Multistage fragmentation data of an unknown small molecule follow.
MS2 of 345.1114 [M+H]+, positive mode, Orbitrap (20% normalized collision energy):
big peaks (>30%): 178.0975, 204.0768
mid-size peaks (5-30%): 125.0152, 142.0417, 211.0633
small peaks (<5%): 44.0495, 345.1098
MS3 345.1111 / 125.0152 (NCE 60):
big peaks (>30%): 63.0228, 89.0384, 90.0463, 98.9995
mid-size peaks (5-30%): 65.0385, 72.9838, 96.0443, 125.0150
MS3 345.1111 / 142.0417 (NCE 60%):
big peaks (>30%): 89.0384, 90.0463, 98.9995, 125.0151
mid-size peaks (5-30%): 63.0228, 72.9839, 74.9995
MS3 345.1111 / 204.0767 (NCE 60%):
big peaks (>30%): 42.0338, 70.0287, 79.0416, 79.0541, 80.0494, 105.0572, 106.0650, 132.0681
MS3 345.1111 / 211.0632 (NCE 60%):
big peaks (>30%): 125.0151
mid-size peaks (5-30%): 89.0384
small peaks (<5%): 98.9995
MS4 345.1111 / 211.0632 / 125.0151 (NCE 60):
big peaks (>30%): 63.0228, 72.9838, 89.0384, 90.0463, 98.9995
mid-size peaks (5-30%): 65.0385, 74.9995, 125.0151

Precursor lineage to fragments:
C17H18ClN4O2+, minus C10H12N4O2 gives C7H6Cl+
C17H18ClN4O2+, minus C10H9N3O2 gives C7H9ClN+
C17H18ClN4O2+, minus C7H8ClN gives C10H10N3O2+
C17H18ClN4O2+, minus C7H6N2O gives C10H12ClN2O+, minus C3H6N2O gives C7H6Cl+
1. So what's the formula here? C17H17ClN4O2
2. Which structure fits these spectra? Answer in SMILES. O=C(NCCn1cc(-c2ccoc2)cn1)NCc1ccc(Cl)cc1
